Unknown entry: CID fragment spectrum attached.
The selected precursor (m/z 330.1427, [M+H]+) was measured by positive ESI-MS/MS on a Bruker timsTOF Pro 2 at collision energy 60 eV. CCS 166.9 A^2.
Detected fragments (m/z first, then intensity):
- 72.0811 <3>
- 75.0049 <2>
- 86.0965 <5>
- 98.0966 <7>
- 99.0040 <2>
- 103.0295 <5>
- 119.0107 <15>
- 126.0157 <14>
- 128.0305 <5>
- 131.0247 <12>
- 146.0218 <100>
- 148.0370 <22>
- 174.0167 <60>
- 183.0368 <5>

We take [M+H]+, so the intact neutral weighs 330.1427 - 1.0073 = 329.1354 Da.
Accurate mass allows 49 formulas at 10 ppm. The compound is C15H18F3N3O2 (+0.9 ppm, 7 rings plus double bonds).
Main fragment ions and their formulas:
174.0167 C7H3F3NO+, loss of C8H16N2O
148.0370 C6H5F3N+, loss of C9H14N2O2
146.0218 C6H3F3N+, loss of C9H16N2O2
128.0305 C6H4F2N+, loss of C9H15FN2O2
103.0295 C6H3N2+, loss of C9H16F3NO2
98.0966 C6H12N+, loss of C9H7F3N2O2
86.0965 C5H12N+, loss of C10H7F3N2O2
Candidate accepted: CCCN1CCCN(C(=O)c2ccncc2C(F)(F)F)CC1=O, C15H18F3N3O2.
